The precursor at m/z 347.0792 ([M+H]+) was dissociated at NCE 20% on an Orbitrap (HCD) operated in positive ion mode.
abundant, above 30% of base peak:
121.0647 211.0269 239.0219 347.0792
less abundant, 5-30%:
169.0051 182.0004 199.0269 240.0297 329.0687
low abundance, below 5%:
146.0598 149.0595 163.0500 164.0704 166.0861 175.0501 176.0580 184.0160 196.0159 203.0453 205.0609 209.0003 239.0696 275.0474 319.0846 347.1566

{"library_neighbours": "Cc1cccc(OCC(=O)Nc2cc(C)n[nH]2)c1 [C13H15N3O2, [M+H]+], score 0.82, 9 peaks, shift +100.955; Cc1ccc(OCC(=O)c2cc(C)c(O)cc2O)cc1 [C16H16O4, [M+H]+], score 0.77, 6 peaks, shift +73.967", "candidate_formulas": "C17H15ClN2O4 (-0.3 ppm), C14H17F2N2O2PS (+0.8 ppm), C9H17Cl2FN6O3 (-1.2 ppm), C13H13F3N4O2S (+2.3 ppm), C13H22ClF2O2PS (-4.5 ppm); 55 CHNOPSFCl formulas within 5 ppm", "formula": "C17H15ClN2O4", "fragments": "329.0687 C17H14ClN2O3+, 239.0219 C10H8ClN2O3+, 211.0269 C9H8ClN2O2+, 199.0269 C8H8ClN2O2+, 184.0160 C8H7ClNO2+, 182.0004 C8H5ClNO2+, 146.0598 C9H8NO+, 121.0647 C8H9O+", "groups": "amide, benzene ring, aryl chloride", "smiles": "c1(C)ccc(OCC(=O)NN=Cc2cc3c(cc2Cl)OCO3)cc1"}
